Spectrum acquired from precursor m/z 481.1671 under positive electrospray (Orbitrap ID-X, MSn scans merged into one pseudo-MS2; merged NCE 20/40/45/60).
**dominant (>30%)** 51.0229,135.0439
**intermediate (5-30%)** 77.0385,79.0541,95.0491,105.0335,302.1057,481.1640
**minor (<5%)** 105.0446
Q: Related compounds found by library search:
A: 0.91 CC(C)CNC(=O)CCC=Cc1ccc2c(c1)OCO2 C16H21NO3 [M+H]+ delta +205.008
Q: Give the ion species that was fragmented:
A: [M]+
Q: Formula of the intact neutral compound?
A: C33H23NO3
Q: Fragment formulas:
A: 79.0541 C6H7+; 77.0385 C6H5+
